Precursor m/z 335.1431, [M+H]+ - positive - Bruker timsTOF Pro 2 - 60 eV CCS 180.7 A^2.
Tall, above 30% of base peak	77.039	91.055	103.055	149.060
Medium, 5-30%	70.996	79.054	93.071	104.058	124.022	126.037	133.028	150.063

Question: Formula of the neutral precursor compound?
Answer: C17H22N2O3S
Question: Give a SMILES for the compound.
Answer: CCc1cccc(C(=O)N(C)Cc2csc(C(C)OC)n2)c1O
